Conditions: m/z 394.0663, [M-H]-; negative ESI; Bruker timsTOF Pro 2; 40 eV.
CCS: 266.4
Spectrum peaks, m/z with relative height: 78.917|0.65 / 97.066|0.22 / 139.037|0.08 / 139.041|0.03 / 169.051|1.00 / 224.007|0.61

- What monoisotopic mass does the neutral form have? 395.0732
- Which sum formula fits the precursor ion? C18H21BrNO4-
- Loss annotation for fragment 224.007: C8H10O4
- Informative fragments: 78.917 = bromide
- Which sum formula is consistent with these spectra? C18H22BrNO4
- Double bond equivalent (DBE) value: 8
- Write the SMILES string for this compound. CC1(C)CN(C(=O)C2(CC(=O)O)CCOCC2)c2cc(Br)ccc21
